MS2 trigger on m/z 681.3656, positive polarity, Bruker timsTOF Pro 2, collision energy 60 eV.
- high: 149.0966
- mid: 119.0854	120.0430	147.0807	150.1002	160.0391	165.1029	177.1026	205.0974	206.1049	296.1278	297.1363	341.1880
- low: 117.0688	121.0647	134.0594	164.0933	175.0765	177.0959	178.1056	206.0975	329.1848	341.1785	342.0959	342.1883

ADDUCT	[2M+H]+
FORMULA	C20H24N2O3
FRAGMENTS	296.1278 C18H18NO3+; 149.0966 C10H13O+; 147.0807 C10H11O+
GROUPS	amide; benzene ring
SMILES	CCNC(=O)c1cccc(NC(=O)COc2cc(C)ccc2CC)c1
